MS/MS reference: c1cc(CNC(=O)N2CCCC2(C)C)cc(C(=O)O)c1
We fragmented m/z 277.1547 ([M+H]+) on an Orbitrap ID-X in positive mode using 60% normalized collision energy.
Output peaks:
# MAJOR (above 30% of base peak)
55.054
# MODERATE (5-30%)
83.085 84.080 89.038 135.044 160.039
# MINOR (below 5%)
79.054 81.070 107.049
